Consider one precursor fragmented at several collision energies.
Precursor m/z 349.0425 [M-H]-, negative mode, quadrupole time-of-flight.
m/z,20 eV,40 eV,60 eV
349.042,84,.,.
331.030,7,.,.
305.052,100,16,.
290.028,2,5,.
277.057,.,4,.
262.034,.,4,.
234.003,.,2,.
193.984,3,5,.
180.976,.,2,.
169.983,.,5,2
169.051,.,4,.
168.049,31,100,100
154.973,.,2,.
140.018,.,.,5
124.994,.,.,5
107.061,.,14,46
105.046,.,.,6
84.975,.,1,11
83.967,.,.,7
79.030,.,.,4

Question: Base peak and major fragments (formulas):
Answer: 305.052 C15H14ClN2OS-
Question: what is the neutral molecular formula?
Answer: C16H15ClN2O3S
Question: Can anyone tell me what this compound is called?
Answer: 1-[2-(4-chlorophenyl)-1,3-thiazole-4-carbonyl]-2-methylpyrrolidine-2-carboxylic acid
Question: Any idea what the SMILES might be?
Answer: CC1(C(=O)O)CCCN1C(=O)c1csc(-c2ccc(Cl)cc2)n1
